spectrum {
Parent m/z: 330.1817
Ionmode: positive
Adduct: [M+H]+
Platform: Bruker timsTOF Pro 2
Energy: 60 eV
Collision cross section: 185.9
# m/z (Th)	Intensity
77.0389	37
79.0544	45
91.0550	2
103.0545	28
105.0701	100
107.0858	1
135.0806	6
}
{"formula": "C18H23N3O3", "smiles": "COc1cc(C)ccc1CNC(=O)c1c(C)nc(C(C)C)[nH]c1=O"}
